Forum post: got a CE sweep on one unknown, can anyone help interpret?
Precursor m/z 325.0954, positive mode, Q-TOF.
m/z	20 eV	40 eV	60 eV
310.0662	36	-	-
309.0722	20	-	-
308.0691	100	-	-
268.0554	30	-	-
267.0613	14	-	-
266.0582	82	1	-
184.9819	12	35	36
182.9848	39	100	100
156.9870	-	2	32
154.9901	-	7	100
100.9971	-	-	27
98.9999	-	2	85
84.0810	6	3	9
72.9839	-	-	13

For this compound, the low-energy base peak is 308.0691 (C15H15ClNO4+) and the high-energy base peak is 154.9901 (C7H4ClO2+).
Q: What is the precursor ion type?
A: [M+H]+
Q: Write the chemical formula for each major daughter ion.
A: 308.0691 C15H15ClNO4+; 266.0582 C13H13ClNO3+; 182.9848 C8H4ClO3+; 154.9901 C7H4ClO2+; 98.9999 C5H4Cl+
Q: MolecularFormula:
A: C15H17ClN2O4
Q: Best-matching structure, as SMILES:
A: NC(=O)CC1CCCCN1C(=O)c1cc(Cl)c2c(c1)OCO2
